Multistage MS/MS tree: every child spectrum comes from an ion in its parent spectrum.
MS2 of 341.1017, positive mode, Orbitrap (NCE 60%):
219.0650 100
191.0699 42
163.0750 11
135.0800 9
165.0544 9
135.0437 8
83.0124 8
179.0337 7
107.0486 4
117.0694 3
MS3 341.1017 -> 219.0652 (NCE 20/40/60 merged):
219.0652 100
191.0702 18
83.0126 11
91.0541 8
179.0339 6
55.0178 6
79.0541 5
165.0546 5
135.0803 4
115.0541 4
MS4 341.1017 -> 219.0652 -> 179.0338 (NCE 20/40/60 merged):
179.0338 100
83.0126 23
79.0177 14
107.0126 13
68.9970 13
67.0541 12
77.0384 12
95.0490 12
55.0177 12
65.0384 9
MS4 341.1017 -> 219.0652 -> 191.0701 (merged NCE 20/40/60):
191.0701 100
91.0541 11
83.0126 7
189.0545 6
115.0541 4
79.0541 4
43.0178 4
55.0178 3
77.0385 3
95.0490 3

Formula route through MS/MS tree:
C19H17O6+ -(C7H6O2)-> C12H11O4+ -(C3H4)-> C9H7O4+
C19H17O6+ -(C7H6O2)-> C12H11O4+ -(CO)-> C11H11O3+
{"adduct": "[M+H]+", "formula": "C19H16O6", "name": "Methylophiopogonone A", "smiles": "Cc1c(O)c(C)c2occ(Cc3ccc4c(c3)OCO4)c(=O)c2c1O"}
